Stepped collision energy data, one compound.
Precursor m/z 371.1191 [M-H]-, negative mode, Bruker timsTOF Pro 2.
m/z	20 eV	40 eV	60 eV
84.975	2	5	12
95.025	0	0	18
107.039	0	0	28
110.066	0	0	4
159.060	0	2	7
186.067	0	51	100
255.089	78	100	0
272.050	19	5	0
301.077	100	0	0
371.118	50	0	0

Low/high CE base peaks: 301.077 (C14H13N4O2S-) / 186.067 (C10H8N3O-).
1. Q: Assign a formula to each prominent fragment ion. 301.077 C14H13N4O2S-; 272.050 C13H10N3O2S-; 255.089 C13H11N4O2-; 186.067 C10H8N3O-; 95.025 C4H3N2O-; 84.975 C3HOS-
2. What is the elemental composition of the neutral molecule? C18H20N4O3S
3. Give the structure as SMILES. CCCC(=O)N1CSCC1C(=O)Nc1ccc(Oc2ncccn2)cc1
